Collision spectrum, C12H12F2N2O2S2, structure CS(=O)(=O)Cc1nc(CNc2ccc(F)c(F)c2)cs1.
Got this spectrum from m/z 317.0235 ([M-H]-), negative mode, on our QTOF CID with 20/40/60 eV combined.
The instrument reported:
Abundant (above 30% of base peak): 117.998	317.024
Less abundant (5-30%): 78.987	102.974	128.032	134.959	238.039
Low abundance (below 5%): 63.963	82.996	110.008	125.018	175.985	188.992	237.029	302.002
CCS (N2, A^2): 171.4
